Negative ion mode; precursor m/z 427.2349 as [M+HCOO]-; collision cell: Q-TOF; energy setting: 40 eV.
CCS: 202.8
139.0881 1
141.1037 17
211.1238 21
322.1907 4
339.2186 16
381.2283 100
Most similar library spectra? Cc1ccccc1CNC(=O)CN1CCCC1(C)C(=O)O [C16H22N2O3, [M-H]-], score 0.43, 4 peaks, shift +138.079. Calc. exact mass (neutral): 382.2369. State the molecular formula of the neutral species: C22H30N4O2. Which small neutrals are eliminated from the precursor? CH2O2 (formic acid from the adduct) to 381.2283. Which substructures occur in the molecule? amide; tertiary amine; benzene ring; indole; piperidine. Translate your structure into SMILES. CC(=O)NC1CCCN(C(=O)CN2CCC(c3c[nH]c4ccccc34)CC2)C1.
